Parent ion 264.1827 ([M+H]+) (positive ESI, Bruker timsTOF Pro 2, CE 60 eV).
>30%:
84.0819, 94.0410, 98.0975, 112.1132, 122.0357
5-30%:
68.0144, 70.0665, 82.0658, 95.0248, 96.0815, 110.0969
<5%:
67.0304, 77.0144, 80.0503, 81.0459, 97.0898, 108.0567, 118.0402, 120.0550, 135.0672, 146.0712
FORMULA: C13H21N5O
GROUPS: amide; tertiary amine; aniline nitrogen; pyrrolidine; pyrimidine
SMILES: CCN1CCCC1CN(C)C(=O)c1cncnc1N
